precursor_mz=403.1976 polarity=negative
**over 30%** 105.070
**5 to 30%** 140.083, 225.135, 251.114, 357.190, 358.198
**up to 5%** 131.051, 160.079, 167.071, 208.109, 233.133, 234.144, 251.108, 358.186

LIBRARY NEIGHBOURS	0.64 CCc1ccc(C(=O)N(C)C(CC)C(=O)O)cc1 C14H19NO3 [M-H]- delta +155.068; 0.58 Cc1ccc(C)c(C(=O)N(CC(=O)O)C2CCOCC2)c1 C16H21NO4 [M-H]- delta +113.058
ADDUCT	[M+HCOO]-
FORMULA	C19H26N4O3
FRAGMENTS	358.198 C19H26N4O3-, 357.190 C19H25N4O3-, 251.114 C11H15N4O3-, 225.135 C10H17N4O2-, 105.070 C8H9-
NEUTRAL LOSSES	CH2O2 (formic acid from the adduct) to 357.190
SMILES	c1(=O)n(C)nc(C2CC(O)C(CNC(=O)Cc3ccccc3C)C2)n1C
INSTRUMENT	Bruker timsTOF Pro 2
COLLISION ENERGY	40 eV
CCS	200.2
